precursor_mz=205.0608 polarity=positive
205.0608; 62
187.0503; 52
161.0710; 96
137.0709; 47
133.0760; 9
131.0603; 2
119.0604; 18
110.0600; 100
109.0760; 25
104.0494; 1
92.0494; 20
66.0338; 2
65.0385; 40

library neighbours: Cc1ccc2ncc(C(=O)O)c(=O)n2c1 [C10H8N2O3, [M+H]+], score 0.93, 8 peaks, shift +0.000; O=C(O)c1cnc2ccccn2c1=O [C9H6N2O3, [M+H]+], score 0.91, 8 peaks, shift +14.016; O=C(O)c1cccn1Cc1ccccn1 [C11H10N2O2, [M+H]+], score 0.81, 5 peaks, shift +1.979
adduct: [M+H]+
formula: C10H8N2O3
fragments: 187.0503 C10H7N2O2+, 161.0710 C9H9N2O+, 133.0760 C8H9N2+, 119.0604 C7H7N2+
smiles: Cc1ccn2c(=O)c(C(=O)O)cnc2c1
instrument: Orbitrap ID-X, MSn scans merged into one pseudo-MS2
collision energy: stepped or merged NCE 20/30/40/60
